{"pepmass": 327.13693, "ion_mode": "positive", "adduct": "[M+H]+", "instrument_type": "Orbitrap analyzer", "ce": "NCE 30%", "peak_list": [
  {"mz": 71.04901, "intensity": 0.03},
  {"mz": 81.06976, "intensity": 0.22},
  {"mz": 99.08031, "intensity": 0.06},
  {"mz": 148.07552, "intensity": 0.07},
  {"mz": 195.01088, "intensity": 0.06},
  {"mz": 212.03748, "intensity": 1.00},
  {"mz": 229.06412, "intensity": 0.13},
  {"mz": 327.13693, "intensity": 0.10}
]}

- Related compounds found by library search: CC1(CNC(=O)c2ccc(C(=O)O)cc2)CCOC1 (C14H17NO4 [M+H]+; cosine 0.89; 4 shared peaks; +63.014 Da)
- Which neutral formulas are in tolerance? C15H22N2O4S (-1.1 ppm), C15H19F5O2 (-2.7 ppm), C15H20ClFN4O (-4.0 ppm), C15H25ClF2OS (+4.2 ppm); 26 CHNOPSFCl formulas within 5 ppm
- What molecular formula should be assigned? C15H22N2O4S
- Precursor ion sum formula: C15H23N2O4S+
- What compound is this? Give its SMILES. Cc1cc(C(=O)NC2CCCOCC2)cc(S(N)(=O)=O)c1C
